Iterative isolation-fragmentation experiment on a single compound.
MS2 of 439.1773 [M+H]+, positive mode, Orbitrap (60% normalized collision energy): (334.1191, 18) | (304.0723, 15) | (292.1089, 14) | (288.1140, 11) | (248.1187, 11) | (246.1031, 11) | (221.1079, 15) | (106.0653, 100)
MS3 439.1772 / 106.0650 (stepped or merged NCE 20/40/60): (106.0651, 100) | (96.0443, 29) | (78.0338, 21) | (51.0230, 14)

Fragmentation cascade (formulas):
C26H23N4O3+, minus C19H15N3O3 gives C7H8N+
{"formula": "C26H22N4O3", "class": "Pyrroles / Substituted pyrroles", "smiles": "Cc1noc(C)c1-c1cnc2c(-c3ccc(C(=O)O)cc3)cn(C(C)c3ccccn3)c2c1"}
